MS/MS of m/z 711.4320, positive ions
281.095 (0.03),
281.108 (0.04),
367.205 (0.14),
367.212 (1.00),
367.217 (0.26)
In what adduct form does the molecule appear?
[2M+Na]+
Anyone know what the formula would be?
C19H28N4O2
Groups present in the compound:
amide; pyridine; piperazine
SMILES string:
C1CN(c2ccnc(C(N)=O)c2)CCN1C(=O)CCC1CCCCC1
Which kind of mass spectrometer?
Bruker timsTOF Pro 2
Collision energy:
60 eV
Collision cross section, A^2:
262.3
